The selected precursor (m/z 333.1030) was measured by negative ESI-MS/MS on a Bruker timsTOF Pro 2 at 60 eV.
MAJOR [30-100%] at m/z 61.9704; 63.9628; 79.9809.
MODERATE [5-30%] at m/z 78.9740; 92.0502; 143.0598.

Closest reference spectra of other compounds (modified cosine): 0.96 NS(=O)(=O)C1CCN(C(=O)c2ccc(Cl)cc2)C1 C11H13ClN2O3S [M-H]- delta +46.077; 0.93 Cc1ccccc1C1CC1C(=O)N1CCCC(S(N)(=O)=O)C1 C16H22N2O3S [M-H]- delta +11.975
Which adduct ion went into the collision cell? [M-H]-
Formula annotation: C15H18N4O3S
Functional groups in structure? amide; sulfonamide; benzene ring; piperidine; pyrazole
Structure, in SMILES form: NS(=O)(=O)C1CCCN(C(=O)c2ccn(-c3ccccc3)n2)C1
